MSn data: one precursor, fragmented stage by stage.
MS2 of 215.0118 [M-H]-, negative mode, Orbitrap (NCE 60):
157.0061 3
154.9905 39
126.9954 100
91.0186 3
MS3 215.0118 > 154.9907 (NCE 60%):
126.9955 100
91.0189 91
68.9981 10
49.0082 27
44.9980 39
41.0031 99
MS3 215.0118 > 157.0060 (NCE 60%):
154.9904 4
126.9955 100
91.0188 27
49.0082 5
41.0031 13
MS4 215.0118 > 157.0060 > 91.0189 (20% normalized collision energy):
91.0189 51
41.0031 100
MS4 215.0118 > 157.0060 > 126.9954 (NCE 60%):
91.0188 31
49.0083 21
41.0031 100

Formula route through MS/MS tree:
C9H8ClO4- -(C2H4O2)-> C7H4ClO2-
C9H8ClO4- -(C2H2O2)-> C7H6ClO2- -(CH3ClO)-> C6H3O-
C9H8ClO4- -(C2H2O2)-> C7H6ClO2- -(CH2O)-> C6H4ClO-
Question: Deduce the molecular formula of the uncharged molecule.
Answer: C9H9ClO4
Question: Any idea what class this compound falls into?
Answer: Phenoxyacetic acid derivatives
Question: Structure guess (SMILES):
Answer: C(Oc1ccc(Cl)cc1CO)C(=O)O
Question: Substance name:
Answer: Cloxyfonac
